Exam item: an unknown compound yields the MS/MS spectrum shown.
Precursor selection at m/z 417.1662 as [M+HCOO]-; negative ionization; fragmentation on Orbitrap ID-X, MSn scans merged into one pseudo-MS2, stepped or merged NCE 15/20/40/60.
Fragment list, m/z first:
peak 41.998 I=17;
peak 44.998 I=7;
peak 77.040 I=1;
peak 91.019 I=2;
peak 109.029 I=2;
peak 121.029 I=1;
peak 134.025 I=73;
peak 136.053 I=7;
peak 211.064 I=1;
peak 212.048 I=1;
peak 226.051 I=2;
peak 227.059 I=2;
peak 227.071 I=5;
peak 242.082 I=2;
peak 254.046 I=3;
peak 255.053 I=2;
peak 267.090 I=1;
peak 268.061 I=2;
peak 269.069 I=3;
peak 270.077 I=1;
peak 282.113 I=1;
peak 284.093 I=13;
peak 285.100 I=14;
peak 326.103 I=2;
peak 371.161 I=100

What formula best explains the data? C20H24N2O5. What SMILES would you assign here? COc1cc(C(=O)Nc2cccc(OCC(=O)N(C)C)c2)cc(OC)c1C.
